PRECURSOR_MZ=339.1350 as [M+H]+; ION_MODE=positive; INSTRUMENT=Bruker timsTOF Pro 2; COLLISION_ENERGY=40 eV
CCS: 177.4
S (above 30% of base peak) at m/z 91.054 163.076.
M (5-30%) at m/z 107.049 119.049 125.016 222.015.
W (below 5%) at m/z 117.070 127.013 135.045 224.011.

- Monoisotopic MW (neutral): 338.1267
- Candidate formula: C19H18N2O4
- Write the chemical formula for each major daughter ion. 163.076 C10H11O2+, 119.049 C8H7O+, 91.054 C7H7+
- Characteristic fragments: 107.049 = hydroxybenzyl; 91.054 = benzyl/tropylium
- Assigned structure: N#Cc1ccccc1OCC(=O)NCCc1ccc2c(c1)OCCO2
